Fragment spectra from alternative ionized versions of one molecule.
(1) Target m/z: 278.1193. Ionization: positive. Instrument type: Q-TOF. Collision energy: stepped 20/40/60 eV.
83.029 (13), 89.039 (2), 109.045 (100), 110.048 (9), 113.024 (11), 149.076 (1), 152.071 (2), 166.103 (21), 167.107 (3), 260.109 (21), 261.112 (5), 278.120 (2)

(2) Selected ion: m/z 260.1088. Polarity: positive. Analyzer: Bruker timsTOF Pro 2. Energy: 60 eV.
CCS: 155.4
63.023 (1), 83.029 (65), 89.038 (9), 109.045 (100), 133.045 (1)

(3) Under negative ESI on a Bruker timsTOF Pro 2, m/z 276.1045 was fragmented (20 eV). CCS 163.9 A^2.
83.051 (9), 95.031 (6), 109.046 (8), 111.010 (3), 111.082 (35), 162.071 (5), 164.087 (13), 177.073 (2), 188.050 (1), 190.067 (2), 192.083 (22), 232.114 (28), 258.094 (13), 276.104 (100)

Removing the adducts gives 277.1120 from 278.1193 as [M+H]+, 277.1121 from 260.1088 as [M+H-H2O]+, 277.1118 from 276.1045 as [M-H]-.
{"formula": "C15H16FNO3", "fragments": "from the [M-H]- precursor, 258.094 C15H13FNO2-, 232.114 C14H15FNO-, 192.083 C11H11FNO-, 164.087 C10H11FN-, 83.051 C5H7O-", "smiles": "O=C(O)C1CC1C(=O)N(Cc1cccc(F)c1)C1CC1"}
